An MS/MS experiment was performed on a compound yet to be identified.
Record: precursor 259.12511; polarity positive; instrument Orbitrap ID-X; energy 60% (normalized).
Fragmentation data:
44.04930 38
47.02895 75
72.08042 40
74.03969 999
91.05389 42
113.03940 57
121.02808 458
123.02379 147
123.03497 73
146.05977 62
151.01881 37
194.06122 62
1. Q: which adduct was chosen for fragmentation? [M+H]+
2. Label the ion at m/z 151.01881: C8H4FO2+
3. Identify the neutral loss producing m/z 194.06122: C2H8FN
4. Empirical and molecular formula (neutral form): C12H16F2N2O2
5. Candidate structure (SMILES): CCNCCNC(=O)c1ccccc1OC(F)F
